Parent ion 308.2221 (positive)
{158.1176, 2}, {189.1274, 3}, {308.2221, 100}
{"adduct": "[M+H]+", "formula": "C18H29NO3", "precursor_ion": "C18H30NO3+", "smiles": "Cc1ccc(C(C)C)c(OCC(O)CNCC2CCCO2)c1", "name": "1-(2-isopropyl-5-methylphenoxy)-3-[(tetrahydro-2-furanylmethyl)amino]-2-propanol", "instrument": "Orbitrap ID-X", "collision_energy": "NCE 20%"}
